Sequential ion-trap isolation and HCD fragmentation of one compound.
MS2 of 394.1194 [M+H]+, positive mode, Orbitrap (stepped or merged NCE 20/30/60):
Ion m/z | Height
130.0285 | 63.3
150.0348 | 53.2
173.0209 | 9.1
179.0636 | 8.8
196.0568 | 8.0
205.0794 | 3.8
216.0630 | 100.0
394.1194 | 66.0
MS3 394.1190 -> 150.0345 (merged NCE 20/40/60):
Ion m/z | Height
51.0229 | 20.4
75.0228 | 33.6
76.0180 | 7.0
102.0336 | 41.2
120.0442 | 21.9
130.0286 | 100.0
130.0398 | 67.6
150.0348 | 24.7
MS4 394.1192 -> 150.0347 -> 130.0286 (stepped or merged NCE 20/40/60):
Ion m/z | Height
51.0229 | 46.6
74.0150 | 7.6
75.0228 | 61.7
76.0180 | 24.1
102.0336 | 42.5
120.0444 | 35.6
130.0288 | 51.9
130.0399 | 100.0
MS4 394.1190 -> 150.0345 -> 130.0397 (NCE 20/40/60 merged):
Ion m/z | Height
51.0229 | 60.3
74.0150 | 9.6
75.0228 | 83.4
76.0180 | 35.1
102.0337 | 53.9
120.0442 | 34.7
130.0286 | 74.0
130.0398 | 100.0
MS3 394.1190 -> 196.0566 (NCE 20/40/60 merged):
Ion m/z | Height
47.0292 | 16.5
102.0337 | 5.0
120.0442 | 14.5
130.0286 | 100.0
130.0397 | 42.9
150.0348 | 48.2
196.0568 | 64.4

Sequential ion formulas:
C19H19F3N3OS+ -(C11H14F2N2S)-> C8H5FNO+ -(FH)-> C8H4NO+
C19H19F3N3OS+ -(C9H11FN2S)-> C10H8F2NO+
1. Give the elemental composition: C19H18F3N3OS
2. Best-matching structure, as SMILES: Cc1nn(CCNC(=O)c2ccccc2C(F)(F)F)c(C)c1-c1cccs1
